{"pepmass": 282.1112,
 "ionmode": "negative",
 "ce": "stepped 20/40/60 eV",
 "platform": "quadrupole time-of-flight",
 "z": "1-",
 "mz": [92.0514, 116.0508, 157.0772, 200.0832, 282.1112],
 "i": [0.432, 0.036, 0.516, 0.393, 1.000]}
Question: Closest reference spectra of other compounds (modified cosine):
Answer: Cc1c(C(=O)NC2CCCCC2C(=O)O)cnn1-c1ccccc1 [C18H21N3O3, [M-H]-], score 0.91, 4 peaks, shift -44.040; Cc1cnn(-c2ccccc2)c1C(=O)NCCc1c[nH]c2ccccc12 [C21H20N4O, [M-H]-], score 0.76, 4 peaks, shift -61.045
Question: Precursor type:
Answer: [M-H]-
Question: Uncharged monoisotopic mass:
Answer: 283.1182
Question: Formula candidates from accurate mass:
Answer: C13H13N7O (+1.1 ppm), C9H18FN3O6 (+1.8 ppm), C13H21N3S2 (+2.8 ppm), C7H15F2N7O3 (-6.9 ppm); 26 CHNOPSFCl formulas within 10 ppm
Question: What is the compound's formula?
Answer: C13H13N7O
Question: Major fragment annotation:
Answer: 200.0832 C11H10N3O-; 157.0772 C10H9N2-
Question: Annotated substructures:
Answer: amide, benzene ring, pyrazole
Question: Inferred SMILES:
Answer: Cc1cc(C(=O)NCc2nnn[nH]2)nn1-c1ccccc1
